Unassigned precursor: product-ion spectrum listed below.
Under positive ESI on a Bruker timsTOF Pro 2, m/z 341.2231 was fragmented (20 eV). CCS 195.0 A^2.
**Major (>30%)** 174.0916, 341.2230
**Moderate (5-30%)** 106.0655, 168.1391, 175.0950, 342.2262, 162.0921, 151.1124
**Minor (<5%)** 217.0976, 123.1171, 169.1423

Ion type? [M+H]+. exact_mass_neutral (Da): 340.2151. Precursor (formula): C21H29N2O2+. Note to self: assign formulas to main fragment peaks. 174.0916 C11H12NO+; 168.1391 C10H18NO+; 106.0655 C7H8N+. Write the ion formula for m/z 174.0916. C11H12NO+. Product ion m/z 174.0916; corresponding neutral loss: C10H17NO. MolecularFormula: C21H28N2O2. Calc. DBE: 9. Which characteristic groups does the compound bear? amide; benzene ring. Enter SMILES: CC(C)=CC1C(C(=O)NCc2ccc(NC(=O)C3CC3)cc2)C1(C)C.
